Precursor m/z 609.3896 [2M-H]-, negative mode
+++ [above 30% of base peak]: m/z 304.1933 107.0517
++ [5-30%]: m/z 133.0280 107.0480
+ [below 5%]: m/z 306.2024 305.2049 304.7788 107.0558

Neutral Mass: 305.1991
Formula: C18H27NO3
Fragments: 304.1933 C18H26NO3-; 133.0280 C8H5O2-; 107.0517 C7H7O-
Groups: amide; phenol; benzene ring
Smiles: CC(C)(C)C1OCCCC1CNC(=O)Cc1ccccc1O
Name: N-[(2-tert-butyloxan-3-yl)methyl]-2-(2-hydroxyphenyl)acetamide
Instrument: Bruker timsTOF Pro 2
Collision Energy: 60 eV
Ccs: 252.4
